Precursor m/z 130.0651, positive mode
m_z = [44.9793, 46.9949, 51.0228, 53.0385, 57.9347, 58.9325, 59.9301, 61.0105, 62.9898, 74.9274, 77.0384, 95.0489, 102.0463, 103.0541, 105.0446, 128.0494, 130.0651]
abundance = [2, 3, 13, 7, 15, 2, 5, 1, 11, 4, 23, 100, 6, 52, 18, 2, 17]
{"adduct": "[M+H]+", "formula": "C9H7N", "precursor_ion": "C9H8N+", "diagnostic_ions": "77.0384 = phenyl", "rdbe": "7", "class": "Organoheterocyclic compounds / Isoquinolines and derivatives", "smiles": "c1ccc2cnccc2c1", "name": "Isoquinoline", "reported_from": "Saccharina japonica, Lonicera japonica", "instrument": "Orbitrap ID-X", "collision_energy": "75% (normalized)"}
